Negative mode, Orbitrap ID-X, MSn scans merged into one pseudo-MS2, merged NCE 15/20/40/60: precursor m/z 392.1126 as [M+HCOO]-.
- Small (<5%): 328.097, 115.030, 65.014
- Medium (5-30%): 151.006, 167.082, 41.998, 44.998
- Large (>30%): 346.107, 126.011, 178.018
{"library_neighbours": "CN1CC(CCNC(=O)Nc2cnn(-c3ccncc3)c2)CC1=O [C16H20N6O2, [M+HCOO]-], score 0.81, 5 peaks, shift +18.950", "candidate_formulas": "C11H19Cl2N9 (+1.0 ppm), C16H18ClN5O2 (-1.5 ppm), C9H14F5N7O2 (+4.3 ppm); 41 CHNOPSFCl formulas within 5 ppm", "formula": "C16H18ClN5O2", "fragments": "346.107 C16H17ClN5O2-; 328.097 C16H15ClN5O-; 178.018 C8H5ClN3-; 167.082 C8H11N2O2-; 41.998 CNO-", "smiles": "NC(=O)C1(NC(=O)c2cnn(-c3ccc(Cl)cc3)n2)CCCCC1"}
